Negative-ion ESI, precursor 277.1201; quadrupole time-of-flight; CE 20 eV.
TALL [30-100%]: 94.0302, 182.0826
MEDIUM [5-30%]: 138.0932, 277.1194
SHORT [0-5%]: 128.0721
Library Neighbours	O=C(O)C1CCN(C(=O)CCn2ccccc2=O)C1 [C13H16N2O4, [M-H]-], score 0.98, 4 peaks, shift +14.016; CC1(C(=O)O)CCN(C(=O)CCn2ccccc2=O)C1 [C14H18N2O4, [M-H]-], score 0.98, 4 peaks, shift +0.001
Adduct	[M-H]-
Neutral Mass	278.1267
Candidate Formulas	C15H14N6 (-2.2 ppm), C14H18N2O4 (+2.6 ppm), C12H15FN6O (-6.3 ppm), C14H18F4O (-7.2 ppm), C11H22N2O4S (-9.5 ppm); 20 CHNOPSFCl formulas within 10 ppm
Formula	C14H18N2O4
Groups	carboxylic acid, amide, pyridine, piperidine
Smiles	O=C(O)C1CCCN(C(=O)CCn2ccccc2=O)C1
